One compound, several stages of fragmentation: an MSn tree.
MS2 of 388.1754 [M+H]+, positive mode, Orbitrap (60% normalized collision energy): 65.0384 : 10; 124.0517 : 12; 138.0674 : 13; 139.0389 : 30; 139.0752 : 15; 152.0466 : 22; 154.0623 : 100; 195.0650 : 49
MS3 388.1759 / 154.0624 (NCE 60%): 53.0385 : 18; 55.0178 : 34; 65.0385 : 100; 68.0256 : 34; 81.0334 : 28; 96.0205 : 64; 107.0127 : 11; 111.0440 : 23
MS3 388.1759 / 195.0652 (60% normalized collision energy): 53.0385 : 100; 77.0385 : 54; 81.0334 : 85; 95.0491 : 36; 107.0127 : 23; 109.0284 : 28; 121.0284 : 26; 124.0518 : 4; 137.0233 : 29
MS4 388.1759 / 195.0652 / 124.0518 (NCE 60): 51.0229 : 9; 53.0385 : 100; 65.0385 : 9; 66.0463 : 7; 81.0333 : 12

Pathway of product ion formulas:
C21H26NO6+, minus C13H16NO3 gives C8H10O3+
C21H26NO6+, minus C11H15NO2 gives C10H11O4+, minus C3H3O2 gives C7H8O2+
Formula	C21H25NO6
Smiles	C(=O)(OCC(C)C)c1ccc(NC(=O)c2cc(OC)c(OC)c(OC)c2)cc1
